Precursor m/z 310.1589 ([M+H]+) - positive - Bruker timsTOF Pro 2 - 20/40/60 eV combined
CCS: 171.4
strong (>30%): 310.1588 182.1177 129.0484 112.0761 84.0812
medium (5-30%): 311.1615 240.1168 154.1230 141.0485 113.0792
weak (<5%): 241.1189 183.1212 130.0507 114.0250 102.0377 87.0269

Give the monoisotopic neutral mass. 309.1511. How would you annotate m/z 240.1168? C11H18N3OS+. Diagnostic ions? 84.0812 = tetrahydropyridinium (piperidine type). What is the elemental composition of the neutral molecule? C15H23N3O2S. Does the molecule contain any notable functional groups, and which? amide; piperidine; thiazole. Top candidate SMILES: CCCC(=O)N1CCCC(C(=O)Nc2ncc(CC)s2)C1. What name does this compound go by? 1-butanoyl-N-(5-ethyl-1,3-thiazol-2-yl)piperidine-3-carboxamide.
